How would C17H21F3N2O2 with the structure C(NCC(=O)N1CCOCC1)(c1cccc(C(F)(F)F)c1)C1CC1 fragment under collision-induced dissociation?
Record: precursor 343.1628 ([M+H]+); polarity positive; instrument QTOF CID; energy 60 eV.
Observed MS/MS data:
above 30% of base peak: 159.042 [C8H6F3+]	164.044 [C10H6F2+] | 5-30%: 179.067 [C11H9F2+]	130.078 [C10H10+]	109.045 [C7H6F+]	129.070 [C10H9+]	115.055	159.060 [C11H8F+]	199.073 [C11H10F3+]	177.052	128.062 [C10H8+]	88.076 [C4H10NO+]
